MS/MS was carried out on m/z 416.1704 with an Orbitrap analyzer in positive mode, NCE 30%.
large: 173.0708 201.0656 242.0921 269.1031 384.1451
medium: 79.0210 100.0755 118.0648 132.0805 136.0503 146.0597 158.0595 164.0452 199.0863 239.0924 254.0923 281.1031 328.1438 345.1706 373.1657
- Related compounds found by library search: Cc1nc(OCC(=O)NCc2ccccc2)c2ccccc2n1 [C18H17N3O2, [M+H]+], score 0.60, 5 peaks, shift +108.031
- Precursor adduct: [M+H]+
- Mass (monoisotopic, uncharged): 415.1644
- What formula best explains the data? C23H21N5O3
- NEUTRAL_LOSSES: CH4O (methanol) to 384.1451
- 2D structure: COCc1cc2nn(CC(=O)N3CCc4ccccc43)c(=O)n2c(-c2ccccc2)n1
